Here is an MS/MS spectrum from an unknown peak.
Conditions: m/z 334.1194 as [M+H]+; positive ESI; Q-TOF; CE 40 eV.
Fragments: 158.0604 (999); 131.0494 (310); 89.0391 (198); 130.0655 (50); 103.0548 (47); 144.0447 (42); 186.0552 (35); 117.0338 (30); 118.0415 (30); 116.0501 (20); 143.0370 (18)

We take [M+H]+, so the intact neutral weighs 334.1194 - 1.0073 = 333.1121 Da.
Of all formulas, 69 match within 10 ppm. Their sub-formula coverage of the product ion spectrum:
C12H15N9OS +0.3 ppm, 100%
C16H16FN3O4 -1.1 ppm, 100%
C19H15N3O3 +2.3 ppm, 100%
C17H20NO4P -2.6 ppm, 100%
Coverage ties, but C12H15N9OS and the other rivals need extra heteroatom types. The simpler C19H15N3O3 is right (+2.3 ppm; RDBE 14).
Major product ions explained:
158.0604 C10H8NO+, loss of C9H8N2O2
144.0447 C9H6NO+, loss of C10H10N2O2
130.0655 C9H8N+, loss of C10H8N2O3
89.0391 C7H5+, loss of C12H11N3O3
It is 3-[3-(2-methoxyphenyl)-1,2,4-oxadiazol-5-yl]-2-methyl-1,2-dihydroisoquinolin-1-one, C19H15N3O3; SMILES string COc1ccccc1-c1noc(-c2cc3ccccc3c(=O)n2C)n1.
